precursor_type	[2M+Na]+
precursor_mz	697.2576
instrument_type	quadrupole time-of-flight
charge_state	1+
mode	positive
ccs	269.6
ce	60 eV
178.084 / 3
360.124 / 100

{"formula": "C17H23NO4S", "smiles": "O=C(CCS(=O)(=O)c1ccc2c(c1)CCC2)N1CCC(O)CC1", "name": "3-(2,3-dihydro-1H-indene-5-sulfonyl)-1-(4-hydroxypiperidin-1-yl)propan-1-one"}
